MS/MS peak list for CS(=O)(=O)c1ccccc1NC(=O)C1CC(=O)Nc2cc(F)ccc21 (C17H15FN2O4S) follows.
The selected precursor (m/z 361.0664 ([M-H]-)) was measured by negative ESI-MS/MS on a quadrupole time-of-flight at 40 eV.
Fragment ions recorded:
(164.052,100) "C9H7FNO-";(170.028,69) "C7H8NO2S-";(146.041,55) "C9H5FN-";(162.037,54) "C9H5FNO-";(155.004,24) "C6H5NO2S-";(134.041,13) "C8H5FN-";
(136.057,13) "C8H7FN-";(156.013,7) "C6H6NO2S-";(107.037,6);(190.031,5) "C10H5FNO2-";(78.985,5) "CH3O2S-";(196.007,3) "C8H6NO3S-"
Ion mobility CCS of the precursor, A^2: 177.3
